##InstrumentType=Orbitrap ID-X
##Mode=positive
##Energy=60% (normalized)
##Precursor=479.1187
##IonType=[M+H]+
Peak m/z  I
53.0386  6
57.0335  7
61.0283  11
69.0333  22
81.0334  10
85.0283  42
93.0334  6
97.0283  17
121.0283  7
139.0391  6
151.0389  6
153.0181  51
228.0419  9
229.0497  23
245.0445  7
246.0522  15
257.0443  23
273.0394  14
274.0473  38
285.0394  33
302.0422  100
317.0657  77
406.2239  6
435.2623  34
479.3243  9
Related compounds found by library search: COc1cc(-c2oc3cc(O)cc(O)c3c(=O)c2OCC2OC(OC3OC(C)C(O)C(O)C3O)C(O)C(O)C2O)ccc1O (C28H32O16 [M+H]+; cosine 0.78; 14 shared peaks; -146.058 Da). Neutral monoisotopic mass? 478.1111. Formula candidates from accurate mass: C22H22O12 (+0.6 ppm), C14H28FN4O7PS2 (-1.4 ppm), C15H24FN8O3PS2 (-4.2 ppm); 222 CHNOPSFCl formulas within 5 ppm. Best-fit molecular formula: C22H22O12. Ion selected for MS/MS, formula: C22H23O12+. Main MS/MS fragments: 317.0657 C16H13O7+, 302.0422 C15H10O7+, 153.0181 C7H5O4+. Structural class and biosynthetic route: Shikimates and Phenylpropanoids / Flavonoids. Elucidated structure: COc1cc(-c2oc3cc(O)cc(O)c3c(=O)c2OC2OC(CO)C(O)C(O)C2O)ccc1O. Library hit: Isorhamnetin 3-galactoside. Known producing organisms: Ginkgo biloba, Brassica rapa and 66 more.
